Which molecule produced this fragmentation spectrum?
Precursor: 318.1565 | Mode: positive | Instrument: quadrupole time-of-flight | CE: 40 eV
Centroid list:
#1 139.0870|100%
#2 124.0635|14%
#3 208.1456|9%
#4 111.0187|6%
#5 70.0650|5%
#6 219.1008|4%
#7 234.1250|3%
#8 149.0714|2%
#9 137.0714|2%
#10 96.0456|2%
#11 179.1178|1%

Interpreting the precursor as [M+H]+ gives M = 318.1565 - 1.0073, i.e. 317.1492 Da.
Within 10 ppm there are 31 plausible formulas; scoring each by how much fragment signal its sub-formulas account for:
C15H19N5O3 +1.4 ppm, 100%
C12H20FN5O4 -2.2 ppm, 100%
C10H20ClN9O +4.1 ppm, 100%
C9H20N9O2P +4.6 ppm, 100%
Rather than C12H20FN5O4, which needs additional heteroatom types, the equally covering C15H19N5O3 is selected (+1.4 ppm, RDBE 9).
Here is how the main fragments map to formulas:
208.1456 C11H18N3O+, loss of C4H2N2O2
139.0870 C7H11N2O+, loss of C8H9N3O2
111.0187 C4H3N2O2+, loss of C11H17N3O
70.0650 C4H8N+, loss of C11H12N4O3; pyrrolinium (proline/pyrrolidine immonium)
Fragments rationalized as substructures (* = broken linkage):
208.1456 *N1CCC(Oc2cccnc2N(C)C)C1
139.0870 *Oc1cccnc1N(C)C
111.0187 *C(=O)Nc1ccon1
70.0650 *C1CCN(*)C1
Annotation: CN(C)c1ncccc1OC1CCN(C(=O)Nc2ccon2)C1, C15H19N5O3
